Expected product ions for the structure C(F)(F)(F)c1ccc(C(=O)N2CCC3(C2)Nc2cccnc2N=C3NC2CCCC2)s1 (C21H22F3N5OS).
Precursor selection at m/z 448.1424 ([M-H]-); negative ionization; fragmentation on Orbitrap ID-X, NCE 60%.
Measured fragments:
  (150.9825) 100
  (211.0613) 16
  (241.1446) 9
  (41.9980) 8 (CNO-)
  (239.1292) 7
